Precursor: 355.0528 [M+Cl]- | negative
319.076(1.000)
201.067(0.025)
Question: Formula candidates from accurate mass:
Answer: C15H16N2O4S (+1.0 ppm), C10H19F3N2O2S2 (-1.9 ppm), C12H17FN2O5S (-2.6 ppm), C12H14F6O3 (-4.1 ppm), C20H13FO3 (-4.6 ppm); 43 CHNOPSFCl formulas within 5 ppm
Question: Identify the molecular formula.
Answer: C15H16N2O4S
Question: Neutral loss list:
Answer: ClH (hydrogen chloride) to 319.076
Question: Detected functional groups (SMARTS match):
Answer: amide, sulfone, methoxy, benzene ring, pyridine
Question: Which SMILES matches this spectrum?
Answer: COc1ccc2nccc(C(=O)NC3CCS(=O)(=O)C3)c2c1
Question: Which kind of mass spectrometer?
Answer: Orbitrap ID-X
Question: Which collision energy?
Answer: 20% (normalized)
